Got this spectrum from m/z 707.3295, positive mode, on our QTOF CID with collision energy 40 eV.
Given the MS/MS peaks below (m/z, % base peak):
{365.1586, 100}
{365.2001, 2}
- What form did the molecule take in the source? [2M+Na]+
- Candidate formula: C18H22N4O3
- Major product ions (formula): 365.1586 C18H22N4NaO3+
